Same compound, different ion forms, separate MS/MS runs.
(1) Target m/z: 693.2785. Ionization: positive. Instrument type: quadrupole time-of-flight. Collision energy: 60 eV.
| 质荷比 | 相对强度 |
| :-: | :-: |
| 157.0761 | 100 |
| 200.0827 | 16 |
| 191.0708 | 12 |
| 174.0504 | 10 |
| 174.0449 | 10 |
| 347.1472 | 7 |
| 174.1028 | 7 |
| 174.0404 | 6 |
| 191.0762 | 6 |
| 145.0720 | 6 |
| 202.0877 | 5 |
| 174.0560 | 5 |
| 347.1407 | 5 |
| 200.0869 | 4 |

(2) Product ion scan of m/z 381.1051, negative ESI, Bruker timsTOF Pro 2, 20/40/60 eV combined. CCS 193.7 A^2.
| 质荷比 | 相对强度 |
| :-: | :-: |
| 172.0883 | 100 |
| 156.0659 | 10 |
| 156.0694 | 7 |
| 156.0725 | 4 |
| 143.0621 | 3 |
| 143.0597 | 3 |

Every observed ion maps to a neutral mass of 346.1356 from 693.2785 as [2M+H]+; 346.1357 from 381.1051 as [M+Cl]-.
{"formula": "C16H16F2N6O", "fragments": "from the [2M+H]+ precursor, 174.1028 C10H12N3+; 157.0761 C10H9N2+", "smiles": "O=C(NCc1ncc(-c2ccccc2)[nH]1)Nc1ccn(CC(F)F)n1"}
